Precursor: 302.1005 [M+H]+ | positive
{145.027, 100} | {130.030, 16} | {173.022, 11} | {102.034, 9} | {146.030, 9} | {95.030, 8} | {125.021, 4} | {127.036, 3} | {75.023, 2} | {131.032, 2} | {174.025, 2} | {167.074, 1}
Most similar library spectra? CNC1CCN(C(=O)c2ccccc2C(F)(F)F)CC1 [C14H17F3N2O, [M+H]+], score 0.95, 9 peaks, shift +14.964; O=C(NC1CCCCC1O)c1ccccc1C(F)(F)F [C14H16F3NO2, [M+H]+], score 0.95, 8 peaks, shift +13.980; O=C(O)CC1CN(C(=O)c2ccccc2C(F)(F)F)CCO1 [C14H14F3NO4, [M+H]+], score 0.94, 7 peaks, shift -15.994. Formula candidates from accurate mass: C14H14F3NO3 (+2.1 ppm), C12H16F5NS (+2.9 ppm), C7H11F4N7O2 (+7.3 ppm), C7H20ClN7S2 (+7.3 ppm), C9H17F2N3O4S (+8.1 ppm); 45 CHNOPSFCl formulas within 10 ppm. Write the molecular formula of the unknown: C14H14F3NO3. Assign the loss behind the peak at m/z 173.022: C6H11NO2. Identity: 3-methyl-1-[2-(trifluoromethyl)benzoyl]pyrrolidine-3-carboxylic acid. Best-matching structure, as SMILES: CC1(C(=O)O)CCN(C(=O)c2ccccc2C(F)(F)F)C1. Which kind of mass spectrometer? Bruker timsTOF Pro 2. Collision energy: 60 eV. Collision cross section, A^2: 157.6.
